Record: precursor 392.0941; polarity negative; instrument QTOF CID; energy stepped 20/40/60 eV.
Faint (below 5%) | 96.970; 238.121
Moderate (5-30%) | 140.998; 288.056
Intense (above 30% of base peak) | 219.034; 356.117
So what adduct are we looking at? [M+Cl]-. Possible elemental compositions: C19H20ClN3O2 (+0.8 ppm), C10H21F5N3O3P (+1.8 ppm), C11H24ClN5O4S (+2.6 ppm); 72 CHNOPSFCl formulas within 10 ppm. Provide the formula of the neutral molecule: C19H20ClN3O2. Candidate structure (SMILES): NC1(C(=O)Nc2ccc(Oc3ccncc3)c(Cl)c2)CC2(CCC2)C1.
